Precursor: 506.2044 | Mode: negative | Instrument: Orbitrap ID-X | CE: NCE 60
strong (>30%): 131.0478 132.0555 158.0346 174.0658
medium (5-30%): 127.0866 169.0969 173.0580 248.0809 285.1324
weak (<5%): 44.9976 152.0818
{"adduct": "[M+HCOO]-", "formula": "C25H27N5O4", "smiles": "CC(=O)Nc1ccc(CC(=O)N2CCCC(c3nc(-c4ccc(NC(C)=O)cc4)no3)C2)cc1", "name": "N-[4-(5-{1-[2-(4-ACETAMIDOPHENYL)ACETYL]PIPERIDIN-3-YL}-1,2,4-OXADIAZOL-3-YL)PHENYL]ACETAMIDE"}
